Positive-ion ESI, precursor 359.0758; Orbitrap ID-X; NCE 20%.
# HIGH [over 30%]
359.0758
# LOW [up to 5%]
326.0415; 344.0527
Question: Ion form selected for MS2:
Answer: [M+H]+
Question: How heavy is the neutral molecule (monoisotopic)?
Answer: 358.0689
Question: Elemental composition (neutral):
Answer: C18H14O8
Question: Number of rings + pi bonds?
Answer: 12
Question: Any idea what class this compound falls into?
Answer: Isoflavonoids
Question: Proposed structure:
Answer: O1COc2c1cc1occ(-c3cc(O)c(OC)c(OC)c3)c(=O)c1c2O
Question: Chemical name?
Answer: Dichotomitin
Question: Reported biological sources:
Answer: Iris potaninii, Iris domestica
